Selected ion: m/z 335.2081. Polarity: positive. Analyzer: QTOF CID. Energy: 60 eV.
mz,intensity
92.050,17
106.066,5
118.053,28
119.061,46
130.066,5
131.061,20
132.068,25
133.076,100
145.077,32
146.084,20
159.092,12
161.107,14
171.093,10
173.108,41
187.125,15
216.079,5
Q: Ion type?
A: [M+H]+
Q: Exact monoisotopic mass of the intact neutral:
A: 334.2005
Q: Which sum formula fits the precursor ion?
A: C17H27N4O3+
Q: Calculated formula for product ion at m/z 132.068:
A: C8H8N2+
Q: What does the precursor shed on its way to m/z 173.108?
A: C6H14N2O3
Q: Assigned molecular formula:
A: C17H26N4O3
Q: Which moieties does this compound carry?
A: amide, imide, alcohol, aniline nitrogen, urea, benzene ring, piperidine
Q: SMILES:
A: CCCNC(=O)NC(=O)CNc1ccccc1N1CCC(O)CC1
